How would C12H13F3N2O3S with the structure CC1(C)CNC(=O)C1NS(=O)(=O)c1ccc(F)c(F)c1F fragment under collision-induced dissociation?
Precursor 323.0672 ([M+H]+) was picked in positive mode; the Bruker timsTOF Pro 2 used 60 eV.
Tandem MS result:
72.0803	6
81.0131	83
86.9698	6
94.0646	5
95.0609	4
96.0681	7
107.0102	63
111.0924	4
119.0106	43
130.9758	5
131.0107	100
135.0058	7
147.0059	27
150.9827	67
159.0167	26
178.9781	29
